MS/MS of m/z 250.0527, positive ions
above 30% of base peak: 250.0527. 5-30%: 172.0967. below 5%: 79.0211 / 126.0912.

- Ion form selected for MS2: [M+H]+
- Formula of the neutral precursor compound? C12H11NO3S
- Best-matching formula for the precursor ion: C12H12NO3S+
- Which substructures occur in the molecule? carboxylic acid; methoxy; benzene ring; thiazole
- Please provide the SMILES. c1cc(OC)ccc1-c1nc(C)c(C(=O)O)s1
- Instrument: Orbitrap ID-X
- Which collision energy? 20% (normalized)
